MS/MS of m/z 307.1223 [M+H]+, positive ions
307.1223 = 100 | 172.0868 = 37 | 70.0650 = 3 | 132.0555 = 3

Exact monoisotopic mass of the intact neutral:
306.1150
Give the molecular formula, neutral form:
C14H18N4O2S
What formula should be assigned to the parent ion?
C14H19N4O2S+
Determine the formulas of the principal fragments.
172.0868 C10H10N3+
Functional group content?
nitrile; sulfonamide; pyridine; pyrrolidine
Tentative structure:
O=S(=O)(C1CC1)N(C)C1CCN(c2ccc(C#N)cn2)C1
MS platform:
Orbitrap ID-X
Which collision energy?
NCE 20
